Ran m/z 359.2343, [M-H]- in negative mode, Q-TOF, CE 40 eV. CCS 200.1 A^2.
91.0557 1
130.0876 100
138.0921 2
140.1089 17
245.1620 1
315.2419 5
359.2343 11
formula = C21H32N2O3
fragments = 315.2419 C20H31N2O-, 140.1089 C8H14NO-, 130.0876 C6H12NO2-
smiles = C(=O)(NC(CC(C)C)C(=O)O)C(C)N1CCC(Cc2ccccc2)CC1
